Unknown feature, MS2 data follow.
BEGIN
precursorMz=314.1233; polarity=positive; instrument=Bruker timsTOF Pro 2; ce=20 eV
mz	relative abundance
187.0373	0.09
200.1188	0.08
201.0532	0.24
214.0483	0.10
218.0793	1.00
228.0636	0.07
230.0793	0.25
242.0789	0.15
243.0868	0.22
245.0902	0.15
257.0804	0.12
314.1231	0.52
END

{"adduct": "[M+H]+", "fragments": "230.0793 C11H11F3NO+; 218.0793 C10H11F3NO+; 214.0483 C10H7F3NO+; 201.0532 C10H8F3O+; 187.0373 C9H6F3O+", "formula": "C13H14F3N5O", "rdbe": "8", "groups": "secondary amine, benzene ring, trifluoromethyl", "smiles": "n1(C)nnc(CNC2(c3cccc(OC(F)(F)F)c3)CC2)n1"}
